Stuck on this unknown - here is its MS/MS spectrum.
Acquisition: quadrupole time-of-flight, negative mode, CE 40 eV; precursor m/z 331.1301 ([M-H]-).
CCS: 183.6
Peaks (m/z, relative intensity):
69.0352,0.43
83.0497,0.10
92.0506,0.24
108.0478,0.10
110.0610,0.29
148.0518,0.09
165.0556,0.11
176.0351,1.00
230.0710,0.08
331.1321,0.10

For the [M-H]- case the neutral comes to 331.1301 + 1.0073 = 332.1374 Da.
A 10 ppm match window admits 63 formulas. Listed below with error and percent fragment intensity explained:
C17H20N2O5 +0.5 ppm, 100%
C12H21ClN6O3 +3.0 ppm, 100%
C10H17F5N6O -3.1 ppm, 100%
Equal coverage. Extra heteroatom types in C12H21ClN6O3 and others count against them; C17H20N2O5 stands (+0.5 ppm, RDBE 9).
Main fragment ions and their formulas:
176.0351 C9H6NO3-, loss of C8H13NO2
165.0556 C9H9O3-, loss of C8H10N2O2
110.0610 C6H8NO-, loss of C11H11NO4
108.0478 C6H6NO-, loss of C11H13NO4
92.0506 C6H6N-, loss of C11H13NO5
The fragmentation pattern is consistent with COC(=O)c1cc(CNC(=O)Cc2c(C)noc2C)ccc1OC, formula C17H20N2O5.
